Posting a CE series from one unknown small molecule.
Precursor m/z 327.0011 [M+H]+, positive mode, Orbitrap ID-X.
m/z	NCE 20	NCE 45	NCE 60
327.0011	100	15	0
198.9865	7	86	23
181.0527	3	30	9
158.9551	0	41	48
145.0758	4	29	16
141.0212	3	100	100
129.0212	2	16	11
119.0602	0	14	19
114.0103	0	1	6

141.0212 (C6H6ClN2+) becomes the base peak at high energy, while 327.0011 (C12H13BrClN4+) holds that role at low energy.
- Annotate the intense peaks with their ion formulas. 198.9865 C7H8BrN2+, 181.0527 C9H10ClN2+, 158.9551 C4H4BrN2+, 145.0758 C9H9N2+, 141.0212 C6H6ClN2+, 129.0212 C5H6ClN2+, 119.0602 C7H7N2+
- Formula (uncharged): C12H12BrClN4
- What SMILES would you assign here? Clc1cnccc1N1CC(Cn2cc(Br)cn2)C1
